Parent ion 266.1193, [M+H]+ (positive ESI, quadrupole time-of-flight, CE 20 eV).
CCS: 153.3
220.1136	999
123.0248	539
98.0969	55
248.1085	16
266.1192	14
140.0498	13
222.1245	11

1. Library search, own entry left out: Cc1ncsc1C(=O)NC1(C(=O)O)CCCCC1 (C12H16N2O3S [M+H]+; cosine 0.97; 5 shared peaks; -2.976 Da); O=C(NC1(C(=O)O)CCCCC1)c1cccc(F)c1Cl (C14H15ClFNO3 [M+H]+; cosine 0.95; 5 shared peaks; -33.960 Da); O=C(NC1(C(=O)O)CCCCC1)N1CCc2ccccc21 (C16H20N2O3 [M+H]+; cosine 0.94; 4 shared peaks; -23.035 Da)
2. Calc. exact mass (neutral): 265.1114
3. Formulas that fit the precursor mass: C14H16FNO3 (+2.3 ppm), C10H15N7S (+4.0 ppm), C8H17FN5O2P (+6.2 ppm), C12H13F2N5 (-7.1 ppm); 17 CHNOPSFCl formulas within 10 ppm
4. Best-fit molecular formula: C14H16FNO3
5. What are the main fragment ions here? 220.1136 C13H15FNO+, 123.0248 C7H4FO+, 98.0969 C6H12N+
6. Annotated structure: O=C(NC1(C(=O)O)CCCCC1)c1ccccc1F
